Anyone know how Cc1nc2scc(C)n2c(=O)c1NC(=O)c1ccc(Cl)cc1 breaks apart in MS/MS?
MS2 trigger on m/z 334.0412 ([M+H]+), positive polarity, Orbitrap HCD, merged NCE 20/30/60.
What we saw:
LARGE (>30%) at m/z 138.994 [C7H4ClO+],316.030 [C15H11ClN3OS+],334.041 [C15H13ClN3O2S+].
MEDIUM (5-30%) at m/z 129.010,139.006,151.032 [C7H7N2S+],153.048 [C7H9N2S+],261.025.
SMALL (<5%) at m/z 139.032 [C6H7N2S+],179.027 [C8H7N2OS+],288.036 [C14H11ClN3S+],290.051 [C14H13ClN3S+].
